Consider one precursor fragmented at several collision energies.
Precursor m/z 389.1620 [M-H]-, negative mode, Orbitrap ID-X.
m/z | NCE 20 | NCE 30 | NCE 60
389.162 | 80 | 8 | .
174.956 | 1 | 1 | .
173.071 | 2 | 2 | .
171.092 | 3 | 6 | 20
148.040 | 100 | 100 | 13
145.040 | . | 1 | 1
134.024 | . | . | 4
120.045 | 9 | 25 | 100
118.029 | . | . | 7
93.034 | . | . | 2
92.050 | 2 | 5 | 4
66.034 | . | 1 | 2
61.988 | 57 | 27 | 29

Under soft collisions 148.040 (C8H6NO2-) leads; under hard collisions 120.045 (C7H6NO-) leads.
FORMULA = C22H22N4O3
SMILES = N(CCn1nc(C)c(-c2ccccc2)c1C)C(=O)Cn1c(=O)oc2ccccc21
